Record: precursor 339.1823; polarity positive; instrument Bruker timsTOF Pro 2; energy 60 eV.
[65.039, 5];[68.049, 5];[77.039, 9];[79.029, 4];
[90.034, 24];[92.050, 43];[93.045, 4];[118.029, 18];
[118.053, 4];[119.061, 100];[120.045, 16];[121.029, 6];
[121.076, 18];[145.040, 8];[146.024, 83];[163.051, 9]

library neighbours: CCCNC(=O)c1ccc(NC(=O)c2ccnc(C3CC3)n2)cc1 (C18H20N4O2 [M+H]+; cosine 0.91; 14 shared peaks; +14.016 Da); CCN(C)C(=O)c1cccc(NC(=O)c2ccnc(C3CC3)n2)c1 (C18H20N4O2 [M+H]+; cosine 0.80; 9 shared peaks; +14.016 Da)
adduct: [M+H]+
formula: C19H22N4O2
fragments: 163.051 C8H7N2O2+; 146.024 C8H4NO2+; 121.076 C7H9N2+; 120.045 C7H6NO+; 119.061 C7H7N2+; 118.029 C7H4NO+; 92.050 C6H6N+; 90.034 C6H4N+
diagnostic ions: 77.039 = phenyl
smiles: C(=O)(Nc1ccc(C(=O)NC(C)CC)cc1)c1ccnc(C2CC2)n1
name: N-{4-[(butan-2-yl)carbamoyl]phenyl}-2-cyclopropylpyrimidine-4-carboxamide
